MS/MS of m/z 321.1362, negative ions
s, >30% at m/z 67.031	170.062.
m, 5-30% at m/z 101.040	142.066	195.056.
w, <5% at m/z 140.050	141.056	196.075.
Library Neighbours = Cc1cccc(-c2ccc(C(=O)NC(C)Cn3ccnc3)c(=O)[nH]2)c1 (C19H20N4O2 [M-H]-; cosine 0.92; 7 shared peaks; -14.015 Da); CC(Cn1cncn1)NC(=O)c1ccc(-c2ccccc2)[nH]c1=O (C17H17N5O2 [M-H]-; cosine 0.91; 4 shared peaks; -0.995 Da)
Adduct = [M-H]-
Candidate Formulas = C11H23F4N2O2P (+0.5 ppm), C18H18N4O2 (+1.6 ppm), C7H21ClF2N8O2 (-2.9 ppm); 41 CHNOPSFCl formulas within 10 ppm
Formula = C18H18N4O2
Smiles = CC(Cn1ccnc1)NC(=O)c1ccc(-c2ccccc2)[nH]c1=O
Name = N-[1-(1H-imidazol-1-yl)propan-2-yl]-2-oxo-6-phenyl-1,2-dihydropyridine-3-carboxamide
Instrument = Bruker timsTOF Pro 2
Collision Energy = 60 eV
Ccs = 184.0
